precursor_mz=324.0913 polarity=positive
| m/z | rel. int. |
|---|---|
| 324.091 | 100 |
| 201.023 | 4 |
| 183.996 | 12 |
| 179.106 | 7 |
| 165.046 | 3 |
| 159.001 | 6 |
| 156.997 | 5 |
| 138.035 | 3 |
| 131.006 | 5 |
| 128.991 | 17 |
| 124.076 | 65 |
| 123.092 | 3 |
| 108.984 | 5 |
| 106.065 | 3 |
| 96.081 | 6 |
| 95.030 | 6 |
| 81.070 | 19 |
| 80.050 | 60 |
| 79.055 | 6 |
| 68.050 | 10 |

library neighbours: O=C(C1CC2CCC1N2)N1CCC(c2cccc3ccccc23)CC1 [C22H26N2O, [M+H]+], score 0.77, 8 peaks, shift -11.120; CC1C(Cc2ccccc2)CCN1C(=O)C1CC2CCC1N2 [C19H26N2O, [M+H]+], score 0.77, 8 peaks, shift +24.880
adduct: [M+H]+
candidate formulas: C8H14F5N5OS (+0.3 ppm), C15H15ClFN3O2 (+1.1 ppm), C17H19Cl2NO (-1.1 ppm), C8H9F4N9O (-8.0 ppm), C18H11F2N3O (-9.3 ppm); 63 CHNOPSFCl formulas within 10 ppm
formula: C15H15ClFN3O2
smiles: Fc1cc(OCc2noc(C3CC4CCC3N4)n2)ccc1Cl
name: rac-(1R,2R,4S)-2-{3-[(4-chloro-3-fluorophenoxy)methyl]-1,2,4-oxadiazol-5-yl}-7-azabicyclo[2.2.1]heptane
instrument: Bruker timsTOF Pro 2
collision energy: 20/40/60 eV combined
ccs: 165.0
